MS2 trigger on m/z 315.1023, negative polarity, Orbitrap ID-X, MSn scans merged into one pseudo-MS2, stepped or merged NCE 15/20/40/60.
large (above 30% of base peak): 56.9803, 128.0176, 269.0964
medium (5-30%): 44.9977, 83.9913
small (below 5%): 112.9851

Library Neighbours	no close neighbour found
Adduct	[M+HCOO]-
Neutral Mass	270.1038
Formula	C12H18N2O3S
Fragments	269.0964 C12H17N2O3S-, 128.0176 C5H6NOS-, 83.9913 C3H2NS-
Groups	amide, alcohol, thiazole
Smiles	CC1(NC(=O)c2cnc(C(C)O)s2)CCOCC1
